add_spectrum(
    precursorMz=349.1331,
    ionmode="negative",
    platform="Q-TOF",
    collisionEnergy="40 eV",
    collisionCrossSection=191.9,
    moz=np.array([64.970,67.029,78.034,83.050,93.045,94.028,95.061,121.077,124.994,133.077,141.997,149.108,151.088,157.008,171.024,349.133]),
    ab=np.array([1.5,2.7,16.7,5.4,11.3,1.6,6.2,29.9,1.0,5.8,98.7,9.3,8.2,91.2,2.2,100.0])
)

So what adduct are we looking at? [M-H]-
What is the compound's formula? C16H22N4O3S
Which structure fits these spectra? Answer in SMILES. CCn1nccc1C1OCCCC1CNS(=O)(=O)c1cccnc1
